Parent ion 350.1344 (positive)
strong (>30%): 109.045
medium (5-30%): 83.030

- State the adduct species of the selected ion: [M+H]+
- Possible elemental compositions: C17H20FN3O2S (+3.1 ppm), C19H18F3NO2 (-5.3 ppm), C16H20ClN5O2 (-9.8 ppm); 75 CHNOPSFCl formulas within 10 ppm
- Determine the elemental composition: C17H20FN3O2S
- Precursor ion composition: C17H21FN3O2S+
- Major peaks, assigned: 109.045 C7H6F+
- Diagnostic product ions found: 109.045 = fluorobenzyl
- Proposed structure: COCc1csc(NC(=O)C2CCCN2Cc2ccc(F)cc2)n1
- Can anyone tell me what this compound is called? 1-[(4-fluorophenyl)methyl]-N-[4-(methoxymethyl)-1,3-thiazol-2-yl]pyrrolidine-2-carboxamide
- Instrument: Bruker timsTOF Pro 2
- CE: 60 eV
- CCS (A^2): 183.2
